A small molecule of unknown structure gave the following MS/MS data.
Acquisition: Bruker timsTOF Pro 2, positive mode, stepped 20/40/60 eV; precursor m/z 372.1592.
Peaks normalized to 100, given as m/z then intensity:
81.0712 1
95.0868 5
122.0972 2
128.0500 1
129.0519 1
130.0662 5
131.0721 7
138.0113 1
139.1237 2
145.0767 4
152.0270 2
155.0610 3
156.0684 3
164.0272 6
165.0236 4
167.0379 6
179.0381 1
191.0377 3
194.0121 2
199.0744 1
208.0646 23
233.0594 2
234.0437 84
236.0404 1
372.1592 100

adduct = [M+H]+
neutral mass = 371.1513
formula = C19H22ClN5O
groups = nitrile; urea; benzene ring; pyrazole; aryl chloride
smiles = n1(-c2ccccc2Cl)nc(NC(=O)NCC2CCC(C#N)CC2)cc1C
